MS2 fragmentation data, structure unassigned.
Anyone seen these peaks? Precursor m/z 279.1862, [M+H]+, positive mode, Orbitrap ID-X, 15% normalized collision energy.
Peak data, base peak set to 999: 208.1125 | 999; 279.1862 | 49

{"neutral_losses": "C4H9N (pyrrolidine) to 208.1125", "formula": "C19H22N2", "smiles": "c1ccnc(C(=CCN2CCCC2)c2ccc(C)cc2)c1", "name": "triprolidine"}
